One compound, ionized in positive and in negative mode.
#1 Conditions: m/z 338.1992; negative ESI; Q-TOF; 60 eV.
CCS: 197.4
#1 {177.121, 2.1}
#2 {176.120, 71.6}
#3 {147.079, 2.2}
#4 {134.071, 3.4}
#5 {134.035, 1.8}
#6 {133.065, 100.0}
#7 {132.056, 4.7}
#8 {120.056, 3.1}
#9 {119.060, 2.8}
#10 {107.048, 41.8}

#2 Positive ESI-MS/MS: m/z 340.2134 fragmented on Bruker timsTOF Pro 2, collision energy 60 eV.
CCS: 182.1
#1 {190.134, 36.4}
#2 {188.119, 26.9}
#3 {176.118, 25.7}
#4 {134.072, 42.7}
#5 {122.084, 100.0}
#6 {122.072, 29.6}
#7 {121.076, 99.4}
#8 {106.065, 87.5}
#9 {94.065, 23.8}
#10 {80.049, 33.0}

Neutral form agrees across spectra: 339.2065 from 338.1992 as [M-H]-; 339.2061 from 340.2134 as [M+H]+.
Elemental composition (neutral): C19H25N5O. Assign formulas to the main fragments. from the [M-H]- precursor, 176.120 C10H14N3-, 132.056 C7H6N3-, 120.056 C6H6N3-. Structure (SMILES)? CC(NCC(=O)Nc1ccc(N2CCCCC2)nc1)c1ccncc1.
